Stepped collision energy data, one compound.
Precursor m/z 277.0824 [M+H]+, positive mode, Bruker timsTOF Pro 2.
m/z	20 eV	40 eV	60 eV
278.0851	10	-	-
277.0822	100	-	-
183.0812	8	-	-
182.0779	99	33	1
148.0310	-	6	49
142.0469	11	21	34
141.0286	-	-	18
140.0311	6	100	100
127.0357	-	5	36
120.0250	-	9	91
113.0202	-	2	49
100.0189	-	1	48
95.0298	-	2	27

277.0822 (C11H15F2N2O2S+) is most intense at low collision energy but is overtaken by 140.0311 (C7H4F2N+) at high collision energy.
{"fragments": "182.0779 C10H10F2N+, 142.0469 C7H6F2N+, 140.0311 C7H4F2N+, 127.0357 C7H5F2+, 113.0202 C6H3F2+", "formula": "C11H14F2N2O2S", "smiles": "CS(=O)(=O)NC1CCN(c2c(F)cccc2F)C1"}
